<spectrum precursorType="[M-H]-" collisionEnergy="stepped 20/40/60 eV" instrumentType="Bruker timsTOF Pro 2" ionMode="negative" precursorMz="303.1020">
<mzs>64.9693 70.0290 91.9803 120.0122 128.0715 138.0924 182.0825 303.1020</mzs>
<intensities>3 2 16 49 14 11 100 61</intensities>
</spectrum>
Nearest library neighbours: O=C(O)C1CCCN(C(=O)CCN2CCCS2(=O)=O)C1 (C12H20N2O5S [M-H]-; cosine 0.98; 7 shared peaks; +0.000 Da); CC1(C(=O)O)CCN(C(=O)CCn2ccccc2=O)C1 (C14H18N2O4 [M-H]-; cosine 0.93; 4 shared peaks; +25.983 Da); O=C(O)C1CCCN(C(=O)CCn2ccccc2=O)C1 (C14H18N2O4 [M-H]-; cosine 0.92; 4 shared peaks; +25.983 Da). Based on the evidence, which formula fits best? C12H20N2O5S. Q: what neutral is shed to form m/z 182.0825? C3H7NO2S. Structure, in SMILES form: CC1(C(=O)O)CCN(C(=O)CCN2CCCS2(=O)=O)C1.
